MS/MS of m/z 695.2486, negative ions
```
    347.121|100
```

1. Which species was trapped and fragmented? [2M-H]-
2. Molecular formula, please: C18H18F2N2O3
3. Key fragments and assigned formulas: 347.121 C18H17F2N2O3-
4. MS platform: Bruker timsTOF Pro 2
5. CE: 20 eV
6. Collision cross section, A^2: 252.7
